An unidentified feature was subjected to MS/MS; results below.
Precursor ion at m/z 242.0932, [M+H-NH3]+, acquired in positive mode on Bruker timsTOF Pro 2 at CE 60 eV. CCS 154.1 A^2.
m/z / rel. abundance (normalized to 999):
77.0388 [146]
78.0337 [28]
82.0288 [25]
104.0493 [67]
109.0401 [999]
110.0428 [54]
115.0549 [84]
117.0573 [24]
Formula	C13H14N4O2
Smiles	Cc1ccc(C(N)=O)cc1NC(=O)c1ccnn1C
